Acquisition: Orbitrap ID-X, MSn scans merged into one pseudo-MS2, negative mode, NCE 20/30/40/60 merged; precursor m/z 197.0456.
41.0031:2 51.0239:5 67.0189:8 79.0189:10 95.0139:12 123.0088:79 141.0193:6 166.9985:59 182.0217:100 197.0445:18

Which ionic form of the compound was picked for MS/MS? [M-H]-. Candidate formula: C9H10O5. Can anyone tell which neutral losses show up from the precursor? CH3 (a methyl radical) to 182.0217. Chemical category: Benzenoids > Benzene and substituted derivatives. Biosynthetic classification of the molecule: Shikimates and Phenylpropanoids / Phenolic acids (C6-C1). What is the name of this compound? m3OMG. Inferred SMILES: COC(=O)c1cc(O)c(O)c(OC)c1. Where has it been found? Crinodendron hookerianum, Acer rubrum.
